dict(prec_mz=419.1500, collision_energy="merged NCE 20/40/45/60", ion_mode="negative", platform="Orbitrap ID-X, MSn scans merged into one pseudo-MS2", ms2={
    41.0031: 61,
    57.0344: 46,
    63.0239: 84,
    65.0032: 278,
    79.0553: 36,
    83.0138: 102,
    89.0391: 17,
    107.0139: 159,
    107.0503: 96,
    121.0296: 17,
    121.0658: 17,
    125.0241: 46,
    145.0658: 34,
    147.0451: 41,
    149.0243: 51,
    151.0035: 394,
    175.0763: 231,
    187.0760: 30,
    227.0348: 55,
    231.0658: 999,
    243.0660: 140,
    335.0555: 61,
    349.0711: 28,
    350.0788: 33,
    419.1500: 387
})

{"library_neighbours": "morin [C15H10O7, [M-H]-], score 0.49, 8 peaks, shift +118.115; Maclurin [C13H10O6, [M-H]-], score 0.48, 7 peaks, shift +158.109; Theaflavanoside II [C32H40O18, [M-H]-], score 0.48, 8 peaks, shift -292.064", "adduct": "[M-H]-", "neutral_mass": "420.1573", "candidate_formulas": "C25H24O6 (0.0 ppm), C12H27Cl2FN8O3 (+1.3 ppm), C15H30F2N2O5S2 (+2.0 ppm); 92 CHNOPSFCl formulas within 5 ppm", "formula": "C25H24O6", "precursor_ion": "C25H23O6-", "fragments": "335.0555 C19H11O6-; 243.0660 C14H11O4-; 231.0658 C13H11O4-; 175.0763 C11H11O2-; 151.0035 C7H3O4-; 107.0503 C7H7O-; 107.0139 C6H3O2-; 63.0239 C5H3-", "class": "Phenylpropanoids and polyketides / Flavonoids", "np_class": "Shikimates and Phenylpropanoids; Flavonoids; Flavones", "groups": "phenol; benzene ring; prenyl", "smiles": "CC(C)=CCc1c(-c2ccc(O)c3c2OC(C)(C)C=C3)oc2cc(O)cc(O)c2c1=O", "name": "Kuwanon A", "main_genus": "Morus"}
